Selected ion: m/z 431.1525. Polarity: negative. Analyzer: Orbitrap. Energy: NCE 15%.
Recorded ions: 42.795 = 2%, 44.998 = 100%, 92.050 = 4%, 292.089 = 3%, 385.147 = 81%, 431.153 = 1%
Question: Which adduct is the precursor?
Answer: [M+HCOO]-
Question: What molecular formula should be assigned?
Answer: C23H19FN4O
Question: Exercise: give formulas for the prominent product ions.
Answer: 385.147 C23H18FN4O-, 92.050 C6H6N-
Question: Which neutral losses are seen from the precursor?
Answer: CH2O2 (formic acid from the adduct) to 385.147
Question: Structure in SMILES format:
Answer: O=C(Cc1cccnc1)NCc1cn(-c2ccccc2)nc1-c1ccc(F)cc1
